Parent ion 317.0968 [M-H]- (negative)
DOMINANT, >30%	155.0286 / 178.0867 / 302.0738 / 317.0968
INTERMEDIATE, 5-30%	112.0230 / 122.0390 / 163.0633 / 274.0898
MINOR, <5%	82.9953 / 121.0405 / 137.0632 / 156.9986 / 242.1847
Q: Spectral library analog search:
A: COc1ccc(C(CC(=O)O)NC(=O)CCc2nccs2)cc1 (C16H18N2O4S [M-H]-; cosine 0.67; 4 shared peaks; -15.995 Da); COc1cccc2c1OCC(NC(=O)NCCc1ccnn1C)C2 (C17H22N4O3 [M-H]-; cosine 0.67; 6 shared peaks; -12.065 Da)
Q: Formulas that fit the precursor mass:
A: C16H18N2O3S (+0.8 ppm), C12H21ClF2O5 (-1.5 ppm), C9H12F6N6 (+4.1 ppm); 65 CHNOPSFCl formulas within 10 ppm
Q: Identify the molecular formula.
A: C16H18N2O3S
Q: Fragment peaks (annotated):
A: 302.0738 C15H14N2O3S-; 274.0898 C15H16NO2S-; 178.0867 C10H12NO2-; 163.0633 C9H9NO2-; 155.0286 C6H7N2OS-; 122.0390 C7H6O2-; 112.0230 C5H6NS-; 82.9953 C4H3S-
Q: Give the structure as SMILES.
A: COc1cccc2c1OCC(NC(=O)NCc1cccs1)C2
Q: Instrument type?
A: Bruker timsTOF Pro 2
Q: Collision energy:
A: 20 eV
Q: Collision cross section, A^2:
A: 177.1
